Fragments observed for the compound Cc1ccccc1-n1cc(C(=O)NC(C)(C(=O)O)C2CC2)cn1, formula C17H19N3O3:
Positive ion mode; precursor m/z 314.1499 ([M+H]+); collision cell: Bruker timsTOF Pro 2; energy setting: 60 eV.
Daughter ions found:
185.072 100 C11H9N2O+
130.066 98
91.055 98 C7H7+
142.055 72 C9H6N2+
103.055 38
157.077 24 C10H9N2+
118.066 23
156.069 22 C10H8N2+
158.061 19
116.050 18
159.058 18 C9H7N2O+
183.056 16 C11H7N2O+
77.039 16 C6H5+
117.057 15
